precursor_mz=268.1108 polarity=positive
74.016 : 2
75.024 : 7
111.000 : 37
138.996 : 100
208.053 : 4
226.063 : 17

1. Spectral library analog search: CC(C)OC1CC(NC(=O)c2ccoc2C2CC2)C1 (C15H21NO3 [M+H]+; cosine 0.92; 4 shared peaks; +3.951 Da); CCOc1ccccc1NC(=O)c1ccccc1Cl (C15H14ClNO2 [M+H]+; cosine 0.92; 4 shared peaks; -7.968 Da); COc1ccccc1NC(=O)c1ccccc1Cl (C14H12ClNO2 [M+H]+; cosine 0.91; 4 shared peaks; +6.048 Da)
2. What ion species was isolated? [M+H]+
3. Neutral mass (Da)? 267.1026
4. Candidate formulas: C11H19ClFNO3 (-0.8 ppm), C14H18ClNO2 (+3.4 ppm), C10H16F3N3S (+6.8 ppm), C8H13N9S (+7.7 ppm), C7H15ClFN7O (+9.2 ppm); 21 CHNOPSFCl formulas within 10 ppm
5. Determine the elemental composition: C14H18ClNO2
6. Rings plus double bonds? 6
7. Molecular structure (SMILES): CC(C)OC1CC(NC(=O)c2ccccc2Cl)C1
8. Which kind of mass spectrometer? Bruker timsTOF Pro 2
9. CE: stepped 20/40/60 eV
